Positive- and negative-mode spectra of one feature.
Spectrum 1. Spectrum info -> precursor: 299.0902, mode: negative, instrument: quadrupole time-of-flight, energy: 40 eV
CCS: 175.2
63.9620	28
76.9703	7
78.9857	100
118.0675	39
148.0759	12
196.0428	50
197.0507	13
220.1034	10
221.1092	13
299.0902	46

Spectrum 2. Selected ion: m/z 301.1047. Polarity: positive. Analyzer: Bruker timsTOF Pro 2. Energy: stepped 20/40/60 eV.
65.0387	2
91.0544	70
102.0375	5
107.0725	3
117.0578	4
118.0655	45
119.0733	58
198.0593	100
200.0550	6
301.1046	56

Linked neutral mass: 300.0975 from 299.0902 as [M-H]-, 300.0974 from 301.1047 as [M+H]+
Formula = C13H20N2O2S2
Fragments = from the [M-H]- precursor, 197.0507 C9H11NO2S-; 196.0428 C9H10NO2S-; 118.0675 C8H8N-; 78.9857 CH3O2S-; 63.9620 O2S-
Smiles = Cc1c(CN2CCSCC2)cccc1NS(C)(=O)=O
Name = N-{2-methyl-3-[(thiomorpholin-4-yl)methyl]phenyl}methanesulfonamide
